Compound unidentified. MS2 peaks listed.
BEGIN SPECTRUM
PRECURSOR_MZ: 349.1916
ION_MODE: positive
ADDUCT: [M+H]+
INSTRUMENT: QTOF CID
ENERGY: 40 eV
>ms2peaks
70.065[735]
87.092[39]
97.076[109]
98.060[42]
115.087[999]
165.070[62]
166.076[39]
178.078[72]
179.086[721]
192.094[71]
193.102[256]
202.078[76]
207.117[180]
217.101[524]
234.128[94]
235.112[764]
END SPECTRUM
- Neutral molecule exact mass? 348.1838
- Deduce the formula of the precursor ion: C22H25N2O2+
- Assign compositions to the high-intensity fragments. 235.112 C17H15O+, 217.101 C17H13+, 179.086 C14H11+, 115.087 C5H11N2O+, 70.065 C4H8N+
- Formula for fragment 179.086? C14H11+
- m/z 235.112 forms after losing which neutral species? C5H10N2O
- Predicted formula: C22H24N2O2
- Unsaturation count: 12
- Moieties: amide, lactam, benzene ring
- SMILES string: O=C(CCCc1ccc2c(c1)-c1ccccc1C2)NC1CCCNC1=O
- What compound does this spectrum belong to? 4-(9H-fluoren-3-yl)-N-(2-oxopiperidin-3-yl)butanamide
